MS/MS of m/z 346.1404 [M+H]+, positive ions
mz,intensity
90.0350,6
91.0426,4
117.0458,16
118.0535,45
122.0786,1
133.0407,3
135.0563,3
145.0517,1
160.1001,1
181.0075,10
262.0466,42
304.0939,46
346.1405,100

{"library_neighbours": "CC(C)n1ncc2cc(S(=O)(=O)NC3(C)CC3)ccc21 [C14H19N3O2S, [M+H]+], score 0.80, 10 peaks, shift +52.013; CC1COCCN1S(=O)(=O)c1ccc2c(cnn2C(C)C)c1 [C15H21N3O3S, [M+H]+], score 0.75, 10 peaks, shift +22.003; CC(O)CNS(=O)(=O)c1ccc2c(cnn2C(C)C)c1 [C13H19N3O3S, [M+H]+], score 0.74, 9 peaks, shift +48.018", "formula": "C15H21F2N3O2S", "fragments": "304.0939 C12H16F2N3O2S+; 262.0466 C9H10F2N3O2S+; 181.0075 C7H5N2O2S+", "name": "N-(2,2-difluoroethyl)-N,1-bis(propan-2-yl)-1H-indazole-5-sulfonamide", "smiles": "CC(C)N(CC(F)F)S(=O)(=O)c1ccc2c(cnn2C(C)C)c1", "instrument": "Bruker timsTOF Pro 2", "collision_energy": "20/40/60 eV combined", "ccs": "180.4"}
